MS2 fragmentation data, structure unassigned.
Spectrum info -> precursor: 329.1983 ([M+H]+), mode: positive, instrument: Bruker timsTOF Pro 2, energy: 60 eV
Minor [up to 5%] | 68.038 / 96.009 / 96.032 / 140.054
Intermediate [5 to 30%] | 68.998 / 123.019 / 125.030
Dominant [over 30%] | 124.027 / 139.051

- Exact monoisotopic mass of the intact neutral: 328.1899
- Peak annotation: 139.051 C6H7N2O2+, 124.027 C5H4N2O2+, 123.019 C5H3N2O2+
- Peak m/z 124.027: C5H4N2O2+
- Which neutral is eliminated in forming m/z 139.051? C12H18N2
- Proposed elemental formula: C18H24N4O2
- Rings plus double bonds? 9
- Structure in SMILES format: CCC1CN(c2ccccc2)CCN1C(=O)c1cnn(C)c1OC
